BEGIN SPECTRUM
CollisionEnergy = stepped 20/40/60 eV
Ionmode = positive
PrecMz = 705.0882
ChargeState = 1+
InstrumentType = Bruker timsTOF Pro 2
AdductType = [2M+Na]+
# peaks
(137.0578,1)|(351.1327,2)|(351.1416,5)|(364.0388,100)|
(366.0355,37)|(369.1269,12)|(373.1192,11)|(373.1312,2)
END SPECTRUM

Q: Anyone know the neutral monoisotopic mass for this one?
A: 341.0489
Q: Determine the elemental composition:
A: C15H16ClNO4S
Q: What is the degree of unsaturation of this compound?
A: 8
Q: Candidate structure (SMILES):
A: COc1ccc(S(=O)(=O)Nc2cc(Cl)ccc2C)cc1OC
